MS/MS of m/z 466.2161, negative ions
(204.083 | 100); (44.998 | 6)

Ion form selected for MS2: [M+HCOO]-. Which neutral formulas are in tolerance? C13H31F3N7O3P (+0.2 ppm), C22H29F2N3O3 (+0.5 ppm), C20H31F4N3S (+1.0 ppm), C19H33ClF5NO (+1.9 ppm); 42 CHNOPSFCl formulas within 5 ppm. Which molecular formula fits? C22H29F2N3O3. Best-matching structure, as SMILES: O=C1CC(NC(=O)C2(c3ccc(F)cc3F)CCCC2)CN1CCN1CCOCC1. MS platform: Orbitrap ID-X. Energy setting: 20% (normalized).
